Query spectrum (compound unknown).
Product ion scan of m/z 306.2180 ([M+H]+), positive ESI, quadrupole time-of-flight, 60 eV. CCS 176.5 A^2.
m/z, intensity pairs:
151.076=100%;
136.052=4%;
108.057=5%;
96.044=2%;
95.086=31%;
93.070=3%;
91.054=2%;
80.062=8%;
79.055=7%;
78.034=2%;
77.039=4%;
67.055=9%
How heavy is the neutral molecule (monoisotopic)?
305.2103
Assign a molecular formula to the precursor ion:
C17H28N3O2+
Which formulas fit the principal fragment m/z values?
151.076 C9H11O2+; 95.086 C7H11+; 93.070 C7H9+; 80.062 C6H8+; 79.055 C6H7+; 77.039 C6H5+; 67.055 C5H7+
Identify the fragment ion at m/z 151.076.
C9H11O2+
Assign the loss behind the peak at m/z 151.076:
C8H17N3
What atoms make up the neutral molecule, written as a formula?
C17H27N3O2
Rings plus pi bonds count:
6
Give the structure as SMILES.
CCc1cc(C(=O)N2CCC(N3CCNCC3)C2)oc1CC
